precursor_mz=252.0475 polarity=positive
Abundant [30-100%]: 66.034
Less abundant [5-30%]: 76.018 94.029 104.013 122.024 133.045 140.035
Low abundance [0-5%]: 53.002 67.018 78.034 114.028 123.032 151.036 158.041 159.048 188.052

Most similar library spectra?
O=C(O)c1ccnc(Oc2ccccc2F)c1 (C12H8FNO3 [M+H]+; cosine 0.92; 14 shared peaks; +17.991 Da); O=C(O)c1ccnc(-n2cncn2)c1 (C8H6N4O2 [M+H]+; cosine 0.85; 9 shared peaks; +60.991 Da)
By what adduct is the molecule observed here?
[M+H]+
Neutral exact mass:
251.0394
What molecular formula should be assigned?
C12H7F2NO3
Proposed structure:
c1(C(=O)O)ccnc(Oc2ccc(F)cc2F)c1
MS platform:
Orbitrap ID-X
Collision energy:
NCE 60
